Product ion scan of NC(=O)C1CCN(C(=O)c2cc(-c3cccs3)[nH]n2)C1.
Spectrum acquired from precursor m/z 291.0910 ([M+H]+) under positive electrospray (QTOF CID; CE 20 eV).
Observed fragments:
mz,intensity
291.0917,821
274.0646,159
179.0068,59
177.0122,999
115.0868,321
98.0604,36
97.0758,21
Collision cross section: 167.2
